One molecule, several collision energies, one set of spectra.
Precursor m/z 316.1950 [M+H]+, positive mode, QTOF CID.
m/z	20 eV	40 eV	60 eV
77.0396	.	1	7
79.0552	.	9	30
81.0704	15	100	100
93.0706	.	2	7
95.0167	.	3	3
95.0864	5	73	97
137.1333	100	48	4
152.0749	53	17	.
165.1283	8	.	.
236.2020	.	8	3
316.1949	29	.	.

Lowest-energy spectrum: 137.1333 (C10H17+) on top. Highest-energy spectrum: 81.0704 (C6H9+) on top.
1. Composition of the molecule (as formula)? C16H29NO3S
2. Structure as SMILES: CC(CS(C)(=O)=O)N(C)C(=O)C1CCCC2CCCCC21
3. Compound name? N-(1-methanesulfonylpropan-2-yl)-N-methyl-decahydronaphthalene-1-carboxamide
